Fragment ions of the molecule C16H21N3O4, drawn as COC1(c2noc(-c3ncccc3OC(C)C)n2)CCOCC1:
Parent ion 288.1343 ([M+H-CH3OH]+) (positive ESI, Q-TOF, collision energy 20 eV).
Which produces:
122.0242 <6>  216.0776 <100>  246.0879 <5>  258.1249 <62>
288.1351 <22>
